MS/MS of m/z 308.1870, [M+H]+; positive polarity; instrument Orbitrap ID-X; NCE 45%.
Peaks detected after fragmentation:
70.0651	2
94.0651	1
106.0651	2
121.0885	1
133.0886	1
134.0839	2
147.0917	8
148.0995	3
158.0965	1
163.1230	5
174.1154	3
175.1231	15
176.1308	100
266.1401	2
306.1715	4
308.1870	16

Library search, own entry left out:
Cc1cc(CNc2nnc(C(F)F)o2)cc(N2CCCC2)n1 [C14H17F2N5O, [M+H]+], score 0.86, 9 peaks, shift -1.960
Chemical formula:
C18H21N5
Fragmentation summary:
176.1308 C11H16N2+; 175.1231 C11H15N2+; 147.0917 C9H11N2+
Output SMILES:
Cc1cc(CNc2ccc(C)c(C#N)n2)cc(N2CCCC2)n1
